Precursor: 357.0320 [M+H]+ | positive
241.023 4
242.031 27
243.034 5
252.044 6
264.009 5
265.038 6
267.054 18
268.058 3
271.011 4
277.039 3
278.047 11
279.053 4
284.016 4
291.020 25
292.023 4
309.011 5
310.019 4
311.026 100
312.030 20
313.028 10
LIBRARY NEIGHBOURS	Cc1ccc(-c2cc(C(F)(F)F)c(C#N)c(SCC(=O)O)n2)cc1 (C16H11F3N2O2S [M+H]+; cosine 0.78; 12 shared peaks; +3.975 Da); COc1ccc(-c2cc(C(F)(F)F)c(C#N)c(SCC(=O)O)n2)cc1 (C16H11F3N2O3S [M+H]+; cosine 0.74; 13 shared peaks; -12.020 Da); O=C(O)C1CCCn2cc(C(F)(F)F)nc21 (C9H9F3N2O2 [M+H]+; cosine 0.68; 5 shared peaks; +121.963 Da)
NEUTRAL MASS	356.0243
FORMULA	C15H8F4N2O2S
FRAGMENTS	311.026 C14H7F4N2S+; 310.019 C14H6F4N2S+; 309.011 C14H5F4N2S+; 291.020 C14H6F3N2S+; 267.054 C13H7F4N2+; 265.038 C13H5F4N2+; 264.009 C13H5F3NS+; 242.031 C13H7FN2S+
GROUPS	carboxylic acid, nitrile, thioether, benzene ring, pyridine, trifluoromethyl, aryl fluoride
SMILES	FC(F)(F)c1cc(-c2ccc(F)cc2)nc(SCC(=O)O)c1C#N
INSTRUMENT	Bruker timsTOF Pro 2
COLLISION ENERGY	40 eV
CCS	173.7
